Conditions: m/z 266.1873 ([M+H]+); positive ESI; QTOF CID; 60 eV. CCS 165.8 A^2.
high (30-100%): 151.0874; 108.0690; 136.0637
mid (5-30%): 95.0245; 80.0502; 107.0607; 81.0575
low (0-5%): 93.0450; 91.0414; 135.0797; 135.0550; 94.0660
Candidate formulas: C7H23N9S (+1.2 ppm), C14H23N3O2 (+3.8 ppm), C9H21F2N7 (-9.9 ppm); 9 CHNOPSFCl formulas within 10 ppm. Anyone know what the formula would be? C14H23N3O2. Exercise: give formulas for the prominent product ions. 151.0874 C8H11N2O+, 136.0637 C7H8N2O+, 108.0690 C6H8N2+. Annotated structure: CC1(C)CN(C(=O)c2cc(C(C)(C)C)n[nH]2)CCO1.
